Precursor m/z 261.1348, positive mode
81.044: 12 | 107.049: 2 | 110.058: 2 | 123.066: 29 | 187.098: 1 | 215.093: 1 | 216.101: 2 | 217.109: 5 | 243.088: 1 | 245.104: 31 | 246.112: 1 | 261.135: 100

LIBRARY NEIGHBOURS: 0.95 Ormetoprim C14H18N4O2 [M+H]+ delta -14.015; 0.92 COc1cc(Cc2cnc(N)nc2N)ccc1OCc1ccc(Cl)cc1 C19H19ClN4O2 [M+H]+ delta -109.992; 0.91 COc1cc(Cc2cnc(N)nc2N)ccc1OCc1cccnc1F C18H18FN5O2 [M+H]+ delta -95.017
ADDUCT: [M+H]+
NEUTRAL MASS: 260.1273
CANDIDATE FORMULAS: C13H16N4O2 (+0.8 ppm), C13H24OS2 (+2.6 ppm), C10H20ClF3N2 (+3.1 ppm), C10H17FN4O3 (-3.6 ppm); 6 CHNOPSFCl formulas within 5 ppm
FORMULA: C13H16N4O2
FRAGMENTS: 245.104 C12H13N4O2+; 217.109 C11H13N4O+; 123.066 C5H7N4+
CLASS: Methoxybenzenes
SMILES: COc1ccc(Cc2cnc(N)nc2N)cc1OC
NAME: Diaveridine
INSTRUMENT: Orbitrap ID-X
COLLISION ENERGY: stepped or merged NCE 15/20/45/60
